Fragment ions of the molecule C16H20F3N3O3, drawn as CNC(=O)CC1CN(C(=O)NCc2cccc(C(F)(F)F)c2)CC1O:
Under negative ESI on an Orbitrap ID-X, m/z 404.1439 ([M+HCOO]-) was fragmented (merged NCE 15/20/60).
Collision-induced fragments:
above 30% of base peak: m/z 44.9978	157.0977	358.1378
5-30%: m/z 203.1034	404.1437	139.0871	72.0449
below 5%: m/z 80.0500	176.0267	127.0870	137.0717
